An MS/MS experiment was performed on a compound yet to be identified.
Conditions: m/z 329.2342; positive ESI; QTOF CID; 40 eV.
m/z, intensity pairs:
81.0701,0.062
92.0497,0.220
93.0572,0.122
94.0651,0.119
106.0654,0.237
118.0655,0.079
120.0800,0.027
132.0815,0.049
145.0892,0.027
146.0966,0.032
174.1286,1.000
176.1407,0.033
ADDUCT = [M+H]+
PRECURSOR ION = C19H29N4O+
FRAGMENTS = 174.1286 C12H16N+, 106.0654 C7H8N+, 92.0497 C6H6N+
FORMULA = C19H28N4O
RDBE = 8
GROUPS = secondary amine, pyridine
SMILES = CC(C)Cc1noc(CNC(c2cccnc2)C2CCCCC2)n1
